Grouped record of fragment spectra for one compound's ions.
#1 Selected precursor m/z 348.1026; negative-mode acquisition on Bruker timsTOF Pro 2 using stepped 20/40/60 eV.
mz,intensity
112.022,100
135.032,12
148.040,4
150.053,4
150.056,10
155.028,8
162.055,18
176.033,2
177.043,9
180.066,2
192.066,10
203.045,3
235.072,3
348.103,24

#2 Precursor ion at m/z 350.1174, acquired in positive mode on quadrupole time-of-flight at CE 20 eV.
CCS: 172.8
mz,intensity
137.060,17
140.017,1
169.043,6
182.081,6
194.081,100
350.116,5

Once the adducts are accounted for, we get 349.1099 from 348.1026 as [M-H]-, 349.1101 from 350.1174 as [M+H]+.
formula: C16H19N3O4S
fragments: from the [M-H]- precursor, 192.066 C10H10NO3-; 162.055 C9H8NO2-; 150.056 C8H8NO2-; 135.032 C7H5NO2-; 112.022 C5H6NS-
name: N-{[4-(carbamoylmethoxy)-3-methoxyphenyl]methyl}-2-ethyl-1,3-thiazole-5-carboxamide
smiles: CCc1ncc(C(=O)NCc2ccc(OCC(N)=O)c(OC)c2)s1
